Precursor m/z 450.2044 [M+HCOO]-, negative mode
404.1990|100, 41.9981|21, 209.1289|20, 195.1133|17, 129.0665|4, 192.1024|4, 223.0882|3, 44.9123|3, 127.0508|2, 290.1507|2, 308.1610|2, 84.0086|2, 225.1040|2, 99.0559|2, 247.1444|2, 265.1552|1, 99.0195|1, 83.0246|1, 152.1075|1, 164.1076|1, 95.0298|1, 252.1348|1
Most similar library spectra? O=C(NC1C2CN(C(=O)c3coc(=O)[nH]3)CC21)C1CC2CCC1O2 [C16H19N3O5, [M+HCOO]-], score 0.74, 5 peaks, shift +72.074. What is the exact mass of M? 405.2064. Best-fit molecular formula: C21H28FN3O4. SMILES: CC1CC(C)CC2(C1)NC(=O)N(CC(=O)NC(C)C(O)c1ccc(F)cc1)C2=O. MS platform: Orbitrap ID-X. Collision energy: merged NCE 15/20/60.
